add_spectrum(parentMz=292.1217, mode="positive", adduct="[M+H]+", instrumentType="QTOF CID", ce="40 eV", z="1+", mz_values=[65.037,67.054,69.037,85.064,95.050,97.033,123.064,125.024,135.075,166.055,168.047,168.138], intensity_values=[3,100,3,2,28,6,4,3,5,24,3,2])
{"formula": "C12H21NO5S", "smiles": "COC1CCC(C(=O)NC2CS(=O)(=O)CC2OC)C1", "name": "3-methoxy-N-(4-methoxy-1,1-dioxo-1lambda6-thiolan-3-yl)cyclopentane-1-carboxamide"}
